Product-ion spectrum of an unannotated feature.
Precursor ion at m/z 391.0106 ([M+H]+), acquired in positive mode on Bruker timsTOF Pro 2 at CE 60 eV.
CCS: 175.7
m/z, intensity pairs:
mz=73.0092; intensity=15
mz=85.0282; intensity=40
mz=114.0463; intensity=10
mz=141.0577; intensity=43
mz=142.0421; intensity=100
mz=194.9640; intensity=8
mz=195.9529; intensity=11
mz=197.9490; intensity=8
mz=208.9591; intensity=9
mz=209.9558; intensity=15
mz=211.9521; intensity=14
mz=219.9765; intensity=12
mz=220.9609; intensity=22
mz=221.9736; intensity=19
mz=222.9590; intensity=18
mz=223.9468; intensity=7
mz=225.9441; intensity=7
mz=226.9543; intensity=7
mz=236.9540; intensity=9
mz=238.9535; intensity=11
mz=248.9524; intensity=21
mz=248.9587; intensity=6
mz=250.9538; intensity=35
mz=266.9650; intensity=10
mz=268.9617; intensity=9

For [M+H]+ the neutral molecule weighs 391.0106 - 1.0073 = 390.0033.
Allowing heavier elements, C14H13BrF2N2O4 fits at +1.7 ppm (RDBE 8).
Product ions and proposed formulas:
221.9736 C7H7BrF2N+, loss of C7H7NO4
85.0282 C4H5O2+, loss of C10H9BrF2N2O2
Confirmed: COC(=O)C1=C(C)NC(=O)NC1c1cc(Br)ccc1OC(F)F (C14H13BrF2N2O4).
